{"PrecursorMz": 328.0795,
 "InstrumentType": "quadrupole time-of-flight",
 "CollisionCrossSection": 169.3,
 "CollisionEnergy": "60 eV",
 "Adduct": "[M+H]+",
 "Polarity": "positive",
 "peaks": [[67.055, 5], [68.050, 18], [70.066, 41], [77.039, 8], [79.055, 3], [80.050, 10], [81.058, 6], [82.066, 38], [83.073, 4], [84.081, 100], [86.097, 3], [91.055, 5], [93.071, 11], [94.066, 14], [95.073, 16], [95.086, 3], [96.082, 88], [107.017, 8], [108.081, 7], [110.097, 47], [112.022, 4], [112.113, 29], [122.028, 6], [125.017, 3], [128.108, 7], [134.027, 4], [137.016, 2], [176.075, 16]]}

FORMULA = C13H17N3O3S2
GROUPS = sulfonamide, thiophene
SMILES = CC(C)C(c1nc(-c2cccs2)no1)N1CCCS1(=O)=O
NAME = 2-{2-methyl-1-[3-(thiophen-2-yl)-1,2,4-oxadiazol-5-yl]propyl}-1lambda6,2-thiazolidine-1,1-dione
